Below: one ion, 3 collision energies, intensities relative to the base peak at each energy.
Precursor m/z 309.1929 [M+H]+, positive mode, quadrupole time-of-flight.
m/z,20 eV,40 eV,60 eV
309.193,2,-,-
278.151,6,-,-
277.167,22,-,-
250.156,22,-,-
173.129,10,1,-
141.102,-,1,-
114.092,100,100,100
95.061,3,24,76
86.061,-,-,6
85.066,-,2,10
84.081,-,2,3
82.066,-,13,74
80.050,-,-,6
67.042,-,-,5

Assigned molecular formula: C15H24N4O3. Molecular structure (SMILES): c1c(CCC(=O)N2CCCC2(COC)C(=O)NC)cnn1C.
